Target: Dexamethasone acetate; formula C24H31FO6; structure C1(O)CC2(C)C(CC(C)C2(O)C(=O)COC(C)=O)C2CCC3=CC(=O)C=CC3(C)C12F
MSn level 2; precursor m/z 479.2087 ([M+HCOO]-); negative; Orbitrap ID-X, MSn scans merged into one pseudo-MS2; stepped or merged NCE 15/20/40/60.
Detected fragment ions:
strong (>30%): 59.013 361.180 433.201
medium (5-30%): 44.998 353.174 391.190 413.195 479.207
